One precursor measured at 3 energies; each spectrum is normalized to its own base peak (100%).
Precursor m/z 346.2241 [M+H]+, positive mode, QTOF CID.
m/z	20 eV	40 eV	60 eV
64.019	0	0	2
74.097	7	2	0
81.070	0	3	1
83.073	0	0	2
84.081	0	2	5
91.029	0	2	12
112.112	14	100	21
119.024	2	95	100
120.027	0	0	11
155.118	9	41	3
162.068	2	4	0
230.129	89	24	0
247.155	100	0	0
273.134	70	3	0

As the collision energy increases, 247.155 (C13H19N4O+) gives way to 119.024 (C6H3N2O+) as the dominant ion.
{"fragments": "273.134 C14H17N4O2+; 247.155 C13H19N4O+; 230.129 C13H16N3O+; 155.118 C8H15N2O+; 119.024 C6H3N2O+; 112.112 C7H14N+; 91.029 C5H3N2+", "formula": "C18H27N5O2", "smiles": "CC(NC(=O)NC(C)(C)C)C1CCCN(C(=O)c2c[nH]c(C#N)c2)C1"}
